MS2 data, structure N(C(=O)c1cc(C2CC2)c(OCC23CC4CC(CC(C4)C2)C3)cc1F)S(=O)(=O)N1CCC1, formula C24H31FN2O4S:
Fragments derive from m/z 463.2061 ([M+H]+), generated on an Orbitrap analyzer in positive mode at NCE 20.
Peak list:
58.065 4
149.132 62
301.196 2
326.192 3
327.176 100
463.206 21
